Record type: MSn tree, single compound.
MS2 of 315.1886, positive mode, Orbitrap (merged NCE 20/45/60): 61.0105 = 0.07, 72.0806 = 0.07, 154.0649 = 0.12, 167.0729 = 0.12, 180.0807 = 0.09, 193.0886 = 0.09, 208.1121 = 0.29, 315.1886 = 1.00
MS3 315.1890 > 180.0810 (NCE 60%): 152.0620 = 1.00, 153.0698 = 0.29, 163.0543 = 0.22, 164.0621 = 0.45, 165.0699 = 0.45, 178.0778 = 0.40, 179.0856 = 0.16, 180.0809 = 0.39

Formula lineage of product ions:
C19H27N2S+ -(C6H17NS)-> C13H10N+
Question: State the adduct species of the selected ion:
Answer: [M+H]+
Question: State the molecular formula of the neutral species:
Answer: C19H26N2S
Question: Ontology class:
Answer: Indoloquinolines
Question: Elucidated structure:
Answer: CCCN1CC(CSC)CC2c3cccc4[nH]cc(c34)CC21
Question: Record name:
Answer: pergolide
